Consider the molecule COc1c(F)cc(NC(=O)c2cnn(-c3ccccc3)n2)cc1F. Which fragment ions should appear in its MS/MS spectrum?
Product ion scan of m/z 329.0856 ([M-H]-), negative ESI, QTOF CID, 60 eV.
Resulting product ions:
74.003 | 0.02
92.051 | 1.00
94.994 | 0.38
117.046 | 0.42
122.005 | 0.39
142.011 | 0.03
142.041 | 0.09
143.020 | 0.46
170.006 | 0.50
Collision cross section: 178.6
